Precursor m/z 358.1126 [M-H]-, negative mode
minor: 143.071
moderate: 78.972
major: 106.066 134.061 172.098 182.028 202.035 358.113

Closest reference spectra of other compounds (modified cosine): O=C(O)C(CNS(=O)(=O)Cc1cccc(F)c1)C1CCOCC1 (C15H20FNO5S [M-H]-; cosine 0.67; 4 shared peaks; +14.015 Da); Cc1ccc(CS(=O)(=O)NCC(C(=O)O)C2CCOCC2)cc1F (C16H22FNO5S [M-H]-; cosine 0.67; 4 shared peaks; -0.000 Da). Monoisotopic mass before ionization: 359.1203. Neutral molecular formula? C16H22FNO5S. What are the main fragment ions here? 202.035 C8H9FNO2S-, 182.028 C8H8NO2S-, 172.098 C8H14NO3-, 143.071 C7H11O3-, 134.061 C8H8NO-, 106.066 C7H8N-, 78.972 HNO2S-. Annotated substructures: carboxylic acid, sulfonamide, benzene ring, aryl fluoride. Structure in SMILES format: Cc1ccc(CS(=O)(=O)NCC(C(=O)O)C2CCOCC2)c(F)c1. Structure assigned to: 3-[(2-fluoro-4-methylphenyl)methanesulfonamido]-2-(oxan-4-yl)propanoic acid. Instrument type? Bruker timsTOF Pro 2. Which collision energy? stepped 20/40/60 eV. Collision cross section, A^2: 182.2.
